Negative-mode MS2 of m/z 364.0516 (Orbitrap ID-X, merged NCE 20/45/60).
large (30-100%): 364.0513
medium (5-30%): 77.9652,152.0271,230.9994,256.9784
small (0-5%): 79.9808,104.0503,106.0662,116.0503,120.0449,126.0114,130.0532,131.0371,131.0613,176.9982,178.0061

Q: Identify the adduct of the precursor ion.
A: [M-H]-
Q: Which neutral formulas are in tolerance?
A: C11H17Cl2N7OS (-1.0 ppm), C9H21ClN3O6PS (+3.2 ppm), C16H16ClN3O3S (-3.3 ppm); 62 CHNOPSFCl formulas within 5 ppm
Q: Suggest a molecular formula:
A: C16H16ClN3O3S
Q: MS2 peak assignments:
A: 256.9784 C9H6ClN2O3S-; 230.9994 C8H8ClN2O2S-; 77.9652 NO2S-
Q: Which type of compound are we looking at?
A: Diazanaphthalenes / Benzodiazines
Q: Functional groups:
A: lactam, aniline nitrogen, sulfonamide, benzene ring, aryl chloride
Q: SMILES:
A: c1c(Cl)c(S(N)(=O)=O)cc2c1NC(C)N(c1ccccc1C)C2=O
Q: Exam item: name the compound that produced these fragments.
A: BIDD:GT0410
